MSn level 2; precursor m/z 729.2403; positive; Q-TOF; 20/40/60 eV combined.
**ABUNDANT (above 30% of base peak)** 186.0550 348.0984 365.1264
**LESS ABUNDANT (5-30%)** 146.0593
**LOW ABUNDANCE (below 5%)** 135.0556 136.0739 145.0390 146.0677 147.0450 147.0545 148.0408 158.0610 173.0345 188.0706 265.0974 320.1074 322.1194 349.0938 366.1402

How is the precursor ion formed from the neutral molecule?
[2M+H]+
Assigned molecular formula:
C19H16N4O4
Can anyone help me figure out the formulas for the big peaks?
348.0984 C19H14N3O4+, 265.0974 C16H13N2O2+, 186.0550 C11H8NO2+, 158.0610 C10H8NO+, 146.0593 C9H8NO+
Please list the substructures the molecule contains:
amide, urea, benzene ring
SMILES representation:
NC(=O)Nc1cccc(NC(=O)c2cc(-c3ccc4c(c3)CCO4)no2)c1
